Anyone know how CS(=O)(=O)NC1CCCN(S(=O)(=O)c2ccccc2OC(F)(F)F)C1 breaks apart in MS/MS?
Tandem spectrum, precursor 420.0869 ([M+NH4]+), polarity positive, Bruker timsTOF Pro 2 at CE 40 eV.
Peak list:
**TALL, >30%** 308.0563; 254.0093; 224.9831
**MEDIUM, 5-30%** 310.0560; 234.0032; 226.9797; 158.9920; 158.0178; 111.0246; 95.0300; 82.0652
**SHORT, <5%** 288.0499; 256.0054; 162.0580; 161.0215; 151.0427; 123.0359; 99.0921; 83.0730; 70.0652
